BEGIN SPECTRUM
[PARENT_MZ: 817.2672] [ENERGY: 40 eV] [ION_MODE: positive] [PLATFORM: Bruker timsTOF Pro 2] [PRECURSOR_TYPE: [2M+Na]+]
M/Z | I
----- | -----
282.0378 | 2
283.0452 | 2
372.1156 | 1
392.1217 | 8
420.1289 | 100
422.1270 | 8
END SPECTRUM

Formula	C17H21F2N5O2S
Precursor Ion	C34H42F4N10NaO4S2+
